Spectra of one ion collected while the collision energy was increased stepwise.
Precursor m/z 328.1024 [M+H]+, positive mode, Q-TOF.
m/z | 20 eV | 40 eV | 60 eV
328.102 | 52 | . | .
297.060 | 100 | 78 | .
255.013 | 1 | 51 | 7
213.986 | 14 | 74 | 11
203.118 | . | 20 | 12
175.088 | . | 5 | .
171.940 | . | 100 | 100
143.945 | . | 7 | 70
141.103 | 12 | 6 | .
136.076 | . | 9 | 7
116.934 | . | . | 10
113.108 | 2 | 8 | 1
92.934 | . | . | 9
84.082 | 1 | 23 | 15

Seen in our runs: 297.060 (C13H18BrN2O+) tops the low-energy scan, 171.940 (C5H3BrNO+) tops the high-energy scan.
Fragment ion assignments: 297.060 C13H18BrN2O+, 255.013 C10H12BrN2O+, 213.986 C8H9BrNO+, 203.118 C12H15N2O+, 171.940 C5H3BrNO+, 143.945 C4H3BrN+, 141.103 C7H13N2O+, 84.082 C5H10N+
Proposed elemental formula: C14H22BrN3O
Top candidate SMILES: N(C)CC1CCCN1C(=O)c1cc(Br)cn1C(C)C
